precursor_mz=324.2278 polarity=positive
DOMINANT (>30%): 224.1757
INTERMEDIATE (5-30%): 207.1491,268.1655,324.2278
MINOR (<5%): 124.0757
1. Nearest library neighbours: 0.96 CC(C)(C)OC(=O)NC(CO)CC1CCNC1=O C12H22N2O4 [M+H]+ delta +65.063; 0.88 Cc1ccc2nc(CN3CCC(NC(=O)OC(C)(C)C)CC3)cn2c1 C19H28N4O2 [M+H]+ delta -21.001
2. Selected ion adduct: [M+H]+
3. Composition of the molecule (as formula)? C17H29N3O3
4. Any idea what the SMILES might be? CC(C)c1ocnc1CN1CCC(NC(=O)OC(C)(C)C)CC1
5. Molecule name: tert-butyl N-(1-{[5-(propan-2-yl)-1,3-oxazol-4-yl]methyl}piperidin-4-yl)carbamate
6. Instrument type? Orbitrap ID-X
7. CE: NCE 20
